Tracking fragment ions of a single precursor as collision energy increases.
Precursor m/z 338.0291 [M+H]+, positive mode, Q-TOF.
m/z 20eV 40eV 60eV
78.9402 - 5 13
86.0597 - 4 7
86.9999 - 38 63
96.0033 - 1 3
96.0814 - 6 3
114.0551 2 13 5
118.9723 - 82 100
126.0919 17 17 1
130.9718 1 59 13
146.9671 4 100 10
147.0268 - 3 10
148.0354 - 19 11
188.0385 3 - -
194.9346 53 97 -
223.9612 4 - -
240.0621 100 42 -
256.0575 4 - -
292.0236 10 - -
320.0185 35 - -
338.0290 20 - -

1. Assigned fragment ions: 320.0185 C12H15ClNO3S2+, 194.9346 C5H4ClO2S2+, 130.9718 C5H4ClS+, 126.0919 C7H12NO+, 118.9723 C4H4ClS+, 114.0551 C5H8NO2+
2. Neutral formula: C12H16ClNO4S2
3. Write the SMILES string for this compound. OC(=O)C1CCN(S(=O)(=O)c2cc(C)c(Cl)s2)C1CC
